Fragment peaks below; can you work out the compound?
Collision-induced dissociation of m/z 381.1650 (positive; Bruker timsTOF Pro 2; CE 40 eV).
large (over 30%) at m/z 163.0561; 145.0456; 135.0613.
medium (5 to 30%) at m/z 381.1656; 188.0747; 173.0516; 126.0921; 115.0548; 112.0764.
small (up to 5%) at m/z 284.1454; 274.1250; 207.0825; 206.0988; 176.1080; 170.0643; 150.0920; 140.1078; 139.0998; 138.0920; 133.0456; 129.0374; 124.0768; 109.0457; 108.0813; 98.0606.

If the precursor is [M+H]+, then M = 381.1650 - 1.0073 = 380.1577 Da.
Q: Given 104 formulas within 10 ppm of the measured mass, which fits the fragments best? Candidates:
C17H19F3N6O +1.3 ppm, 92%
C14H20F4N6O2 -1.7 ppm, 78%
C19H25FN2O3S +1.9 ppm, 99%
C19H25FN2O3S accounts for the largest share of fragment intensity and is selected (+1.9 ppm, RDBE 8).
Product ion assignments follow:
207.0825 C12H12FO2+, loss of C7H14N2OS
163.0561 C10H8FO+, loss of C9H18N2O2S
145.0456 C10H6F+, loss of C9H20N2O3S
140.1078 C8H14NO+, loss of C11H12FNO2S
135.0613 C9H8F+, loss of C10H18N2O3S
126.0921 C7H12NO+, loss of C12H14FNO2S
112.0764 C6H10NO+, loss of C13H16FNO2S
Observed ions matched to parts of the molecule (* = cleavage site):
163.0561 *C(=O)C1CC1c1cccc(F)c1
135.0613 *C1CC1c1cccc(F)c1
The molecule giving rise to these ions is CN=S1(=O)CCC2(CC1)CN(C(=O)C1CC1c1cccc(F)c1)CCO2 (C19H25FN2O3S).
